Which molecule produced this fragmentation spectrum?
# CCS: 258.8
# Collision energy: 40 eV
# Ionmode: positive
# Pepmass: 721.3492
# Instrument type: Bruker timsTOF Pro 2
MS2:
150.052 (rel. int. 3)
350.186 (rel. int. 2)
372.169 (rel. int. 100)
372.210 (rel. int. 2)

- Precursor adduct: [2M+Na]+
- Product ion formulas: 150.052 C6H9NNaO2+
- Formula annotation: C18H24FN3O3
- What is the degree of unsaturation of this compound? 8
- Predicted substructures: carboxylic acid; amide; tertiary amine; aniline nitrogen; benzene ring; piperazine; pyrrolidine
- Compound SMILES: O=C(O)C1CCCN1CCC(=O)N1CCN(c2ccc(F)cc2)CC1
